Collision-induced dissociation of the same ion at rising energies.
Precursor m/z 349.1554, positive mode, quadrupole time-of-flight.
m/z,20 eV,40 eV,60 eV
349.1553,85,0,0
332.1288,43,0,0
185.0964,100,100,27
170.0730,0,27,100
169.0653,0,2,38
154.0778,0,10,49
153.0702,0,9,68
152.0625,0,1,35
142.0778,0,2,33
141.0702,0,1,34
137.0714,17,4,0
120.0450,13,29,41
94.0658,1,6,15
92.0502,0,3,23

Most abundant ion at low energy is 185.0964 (C13H13O+); at high energy it is 170.0730 (C12H10O+).
ADDUCT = [M+H]+
FRAGMENTS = 332.1288 C21H18NO3+; 185.0964 C13H13O+; 170.0730 C12H10O+; 169.0653 C12H9O+; 154.0778 C12H10+; 153.0702 C12H9+; 152.0625 C12H8+; 142.0778 C11H10+
FORMULA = C21H20N2O3
SMILES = COc1ccc2cc(C(C)C(=O)Nc3ccc(C(N)=O)cc3)ccc2c1
